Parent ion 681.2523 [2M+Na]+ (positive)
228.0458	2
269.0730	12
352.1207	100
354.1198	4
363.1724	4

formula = C16H19N5OS
precursor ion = C32H38N10NaO2S2+
fragments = 352.1207 C16H19N5NaOS+
smiles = Cc1ccc(N2CCC(SCc3nnnn3C3CC3)C2=O)cc1
instrument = Bruker timsTOF Pro 2
collision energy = 40 eV
ccs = 253.4
